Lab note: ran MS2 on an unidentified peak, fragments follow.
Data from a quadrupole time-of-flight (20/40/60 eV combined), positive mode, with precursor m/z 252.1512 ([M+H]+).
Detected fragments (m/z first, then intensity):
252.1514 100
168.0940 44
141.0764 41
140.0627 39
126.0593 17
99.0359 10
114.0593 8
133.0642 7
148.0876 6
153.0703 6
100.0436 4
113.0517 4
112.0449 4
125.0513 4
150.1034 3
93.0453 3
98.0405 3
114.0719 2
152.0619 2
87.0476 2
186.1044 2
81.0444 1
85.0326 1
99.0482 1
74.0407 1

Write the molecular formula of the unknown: C13H18FN3O. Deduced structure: CCc1ncnc(N2CCOCC2C2CC2)c1F.
